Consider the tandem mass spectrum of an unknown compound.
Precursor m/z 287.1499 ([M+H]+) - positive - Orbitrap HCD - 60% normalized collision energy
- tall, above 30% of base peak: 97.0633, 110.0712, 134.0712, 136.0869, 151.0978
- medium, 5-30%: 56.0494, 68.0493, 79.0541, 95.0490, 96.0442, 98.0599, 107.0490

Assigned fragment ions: 151.0978 C7H11N4+, 136.0869 C7H10N3+, 134.0712 C7H8N3+, 110.0712 C5H8N3+, 97.0633 C4H7N3+, 95.0490 C6H7O+, 68.0493 C4H6N+, 56.0494 C3H6N+
Provide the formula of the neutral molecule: C15H18N4O2
Ring/double-bond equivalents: 9
Putative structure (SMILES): n12nc(C)nc1CCC(NC(=O)COc1ccccc1)C2
